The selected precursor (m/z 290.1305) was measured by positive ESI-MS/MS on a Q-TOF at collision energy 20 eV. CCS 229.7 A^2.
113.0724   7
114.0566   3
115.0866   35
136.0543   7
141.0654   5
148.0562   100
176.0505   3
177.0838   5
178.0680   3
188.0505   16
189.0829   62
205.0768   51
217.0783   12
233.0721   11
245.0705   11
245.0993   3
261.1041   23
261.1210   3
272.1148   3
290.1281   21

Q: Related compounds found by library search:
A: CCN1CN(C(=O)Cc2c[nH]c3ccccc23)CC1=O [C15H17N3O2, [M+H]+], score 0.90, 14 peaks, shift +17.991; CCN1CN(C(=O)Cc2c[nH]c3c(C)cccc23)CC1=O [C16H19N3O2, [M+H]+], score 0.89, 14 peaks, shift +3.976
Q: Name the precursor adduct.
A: [M+H]+
Q: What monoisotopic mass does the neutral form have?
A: 289.1227
Q: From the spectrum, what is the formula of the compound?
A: C15H16FN3O2
Q: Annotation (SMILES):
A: CCN1CN(C(=O)Cc2c[nH]c3ccc(F)cc23)CC1=O
